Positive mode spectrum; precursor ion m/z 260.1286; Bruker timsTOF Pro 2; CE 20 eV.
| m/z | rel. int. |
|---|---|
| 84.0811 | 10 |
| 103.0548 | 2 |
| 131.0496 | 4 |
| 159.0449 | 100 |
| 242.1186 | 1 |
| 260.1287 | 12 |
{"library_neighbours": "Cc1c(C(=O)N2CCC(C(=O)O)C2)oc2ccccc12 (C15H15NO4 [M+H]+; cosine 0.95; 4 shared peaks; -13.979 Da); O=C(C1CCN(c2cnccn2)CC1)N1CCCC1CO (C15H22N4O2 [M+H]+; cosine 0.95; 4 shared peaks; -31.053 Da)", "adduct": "[M+H]+", "formula": "C15H17NO3", "groups": "amide; alcohol; benzene ring; pyrrolidine; alkyne", "smiles": "C#CCOc1ccc(C(=O)N2CCCC2CO)cc1", "name": "[(2R)-1-[4-(prop-2-yn-1-yloxy)benzoyl]pyrrolidin-2-yl]methanol"}
